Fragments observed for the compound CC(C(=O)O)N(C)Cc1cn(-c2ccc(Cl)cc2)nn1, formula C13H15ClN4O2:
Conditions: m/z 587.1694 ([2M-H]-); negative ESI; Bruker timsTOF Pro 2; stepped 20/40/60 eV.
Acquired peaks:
102.0558|331 C4H8NO2-, 112.0761|54, 150.0113|75, 293.0812|1000 C13H14ClN4O2-
